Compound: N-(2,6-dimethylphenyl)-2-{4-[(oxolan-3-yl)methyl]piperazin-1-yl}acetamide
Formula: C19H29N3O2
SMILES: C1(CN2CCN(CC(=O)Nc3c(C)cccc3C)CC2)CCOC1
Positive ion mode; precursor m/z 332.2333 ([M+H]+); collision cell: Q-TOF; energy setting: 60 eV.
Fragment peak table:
70.0657 45 C4H8N+
82.0661 4 C5H8N+
83.0494 5 C5H7O+
83.0609 17 C4H7N2+
84.0812 2 C5H10N+
96.0821 3 C6H10N+
97.0766 30 C5H9N2+
98.0844 100 C5H10N2+
110.0967 3 C7H12N+
111.0919 9 C6H11N2+
113.1084 13 C6H13N2+
124.1008 3 C7H12N2+
134.0970 3 C9H12N+
153.1393 6 C9H17N2+
168.1261 5 C9H16N2O+
183.1502 5 C10H19N2O+
CCS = 184.4
